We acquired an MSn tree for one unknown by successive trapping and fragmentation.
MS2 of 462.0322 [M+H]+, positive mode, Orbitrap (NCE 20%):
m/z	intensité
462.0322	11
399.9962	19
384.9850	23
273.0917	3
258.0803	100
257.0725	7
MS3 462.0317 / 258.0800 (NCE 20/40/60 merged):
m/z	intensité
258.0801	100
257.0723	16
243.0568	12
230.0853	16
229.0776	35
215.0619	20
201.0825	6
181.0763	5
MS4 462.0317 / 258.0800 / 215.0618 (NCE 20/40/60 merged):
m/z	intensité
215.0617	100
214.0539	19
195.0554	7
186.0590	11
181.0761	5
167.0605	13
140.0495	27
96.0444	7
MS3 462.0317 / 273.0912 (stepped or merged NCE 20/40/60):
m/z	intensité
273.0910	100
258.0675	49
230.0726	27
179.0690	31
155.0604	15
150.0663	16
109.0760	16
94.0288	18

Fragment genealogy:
C16H18FIN3O4+, minus C2H7INO2 gives C14H11FN2O2+, minus C2H3O gives C12H8FN2O+
Formula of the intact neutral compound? C16H17FIN3O4. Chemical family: Organoheterocyclic compounds > Pyridines and derivatives > Pyridinecarboxylic acids and derivatives. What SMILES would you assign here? Cc1cc(C(=O)NOCCO)c(Nc2ccc(I)cc2F)n(C)c1=O.
